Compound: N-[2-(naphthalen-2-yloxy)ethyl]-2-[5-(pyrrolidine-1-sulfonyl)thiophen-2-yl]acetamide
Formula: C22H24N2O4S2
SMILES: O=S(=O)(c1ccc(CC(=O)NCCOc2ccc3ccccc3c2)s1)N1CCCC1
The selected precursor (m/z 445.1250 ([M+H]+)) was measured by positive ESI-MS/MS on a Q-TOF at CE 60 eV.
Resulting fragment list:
**large (above 30% of base peak)** 239.0528 166.0689
**medium (5-30%)** 229.9940 182.0269 167.0394 166.0326 122.0600 70.0649
